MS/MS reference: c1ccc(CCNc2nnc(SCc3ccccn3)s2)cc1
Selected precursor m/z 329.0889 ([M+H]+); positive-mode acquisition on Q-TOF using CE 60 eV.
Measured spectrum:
{77.039/14  78.034/8  79.054/14  80.049/34  92.049/7  93.058/25  103.055/13  105.070/52  118.053/9  122.006/22  124.022/100}
Ion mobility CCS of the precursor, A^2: 177.3
